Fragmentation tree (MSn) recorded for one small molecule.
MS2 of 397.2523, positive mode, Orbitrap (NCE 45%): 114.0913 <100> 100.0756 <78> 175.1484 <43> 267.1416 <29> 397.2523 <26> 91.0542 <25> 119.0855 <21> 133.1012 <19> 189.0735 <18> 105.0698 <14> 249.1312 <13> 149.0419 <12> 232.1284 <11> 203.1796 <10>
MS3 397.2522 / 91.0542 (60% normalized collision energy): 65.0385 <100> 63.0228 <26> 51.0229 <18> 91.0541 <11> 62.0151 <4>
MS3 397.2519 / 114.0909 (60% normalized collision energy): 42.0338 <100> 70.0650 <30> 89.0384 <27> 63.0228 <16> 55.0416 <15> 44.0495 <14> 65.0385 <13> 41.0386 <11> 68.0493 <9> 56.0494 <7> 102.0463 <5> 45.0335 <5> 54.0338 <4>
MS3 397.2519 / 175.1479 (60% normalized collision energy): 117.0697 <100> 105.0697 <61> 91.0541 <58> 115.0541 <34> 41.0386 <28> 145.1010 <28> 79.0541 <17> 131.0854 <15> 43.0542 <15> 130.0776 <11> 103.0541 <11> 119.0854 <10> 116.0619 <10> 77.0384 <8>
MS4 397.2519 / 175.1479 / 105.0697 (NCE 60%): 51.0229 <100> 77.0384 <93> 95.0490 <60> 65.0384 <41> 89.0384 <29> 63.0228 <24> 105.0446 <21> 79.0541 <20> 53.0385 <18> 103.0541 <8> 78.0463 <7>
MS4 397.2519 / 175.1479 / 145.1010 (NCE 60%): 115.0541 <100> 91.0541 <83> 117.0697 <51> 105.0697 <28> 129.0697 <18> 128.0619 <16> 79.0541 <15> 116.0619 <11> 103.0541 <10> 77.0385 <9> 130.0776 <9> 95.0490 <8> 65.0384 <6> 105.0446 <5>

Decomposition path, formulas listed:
C21H37N2O3S+, minus C15H25NO2S gives C6H12NO+
Which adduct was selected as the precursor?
[M+H]+
Give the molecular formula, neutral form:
C21H36N2O3S
SMILES:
O=S(=O)(NCCN1CCOCC1)c1c(C(C)C)cc(C(C)C)cc1C(C)C
Which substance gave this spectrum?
2,4,6-triisopropyl-N-[2-(4-morpholinyl)ethyl]benzenesulfonamide
